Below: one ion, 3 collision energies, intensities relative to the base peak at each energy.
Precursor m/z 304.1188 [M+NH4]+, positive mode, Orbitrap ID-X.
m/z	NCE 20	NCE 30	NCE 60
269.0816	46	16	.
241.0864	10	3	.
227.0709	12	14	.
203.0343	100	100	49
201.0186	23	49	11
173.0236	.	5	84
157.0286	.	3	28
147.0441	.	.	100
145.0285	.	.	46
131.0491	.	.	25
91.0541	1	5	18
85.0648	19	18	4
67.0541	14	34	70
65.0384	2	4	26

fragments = 269.0816 C16H13O4+; 227.0709 C14H11O3+; 203.0343 C11H7O4+; 201.0186 C11H5O4+; 173.0236 C10H5O3+; 157.0286 C10H5O2+; 85.0648 C5H9O+; 67.0541 C5H7+
formula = C16H14O5
smiles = c1cc(=O)oc2c(OCC3OC3(C)C)c3occc3cc12
name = Heraclenin
main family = Apiaceae
